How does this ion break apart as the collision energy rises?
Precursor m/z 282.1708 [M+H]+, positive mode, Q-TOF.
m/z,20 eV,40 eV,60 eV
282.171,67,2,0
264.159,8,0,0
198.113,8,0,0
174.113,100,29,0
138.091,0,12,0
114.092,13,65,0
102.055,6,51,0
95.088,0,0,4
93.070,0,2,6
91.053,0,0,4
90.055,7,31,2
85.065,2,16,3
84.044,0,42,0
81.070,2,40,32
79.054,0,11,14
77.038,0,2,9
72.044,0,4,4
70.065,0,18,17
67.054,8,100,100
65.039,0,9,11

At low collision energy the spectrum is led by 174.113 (C8H16NO3+); at high energy, 67.054 (C5H7+) takes over.
Which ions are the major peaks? 174.113 C8H16NO3+; 138.091 C8H12NO+; 114.092 C6H12NO+; 102.055 C4H8NO2+; 90.055 C3H8NO2+; 85.065 C5H9O+; 84.044 C4H6NO+; 81.070 C6H9+. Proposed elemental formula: C15H23NO4. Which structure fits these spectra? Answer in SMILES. O=C(O)CCN(C(=O)CC1C=CCC1)C1CCOCC1.
